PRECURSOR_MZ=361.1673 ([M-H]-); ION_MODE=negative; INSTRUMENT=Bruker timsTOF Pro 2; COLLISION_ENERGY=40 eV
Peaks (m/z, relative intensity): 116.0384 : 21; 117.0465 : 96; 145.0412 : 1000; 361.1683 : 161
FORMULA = C21H22N4O2
SMILES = CC(NC(=O)c1n[nH]c2ccccc2c1=O)c1cccc(N2CCCC2)c1
